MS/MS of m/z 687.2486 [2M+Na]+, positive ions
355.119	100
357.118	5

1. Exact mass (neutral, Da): 332.1292
2. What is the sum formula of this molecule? C18H21ClN2O2
3. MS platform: Bruker timsTOF Pro 2
4. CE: 20/40/60 eV combined
5. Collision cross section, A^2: 246.8
